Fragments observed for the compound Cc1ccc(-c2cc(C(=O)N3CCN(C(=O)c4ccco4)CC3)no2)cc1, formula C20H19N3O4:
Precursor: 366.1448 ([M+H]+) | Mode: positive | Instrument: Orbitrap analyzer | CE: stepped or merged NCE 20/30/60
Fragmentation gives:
95.0126	100
113.0706	4
119.0492	3
139.0500	11
181.0971	3
207.0764	14
225.0871	5
298.1188	3
366.1445	10
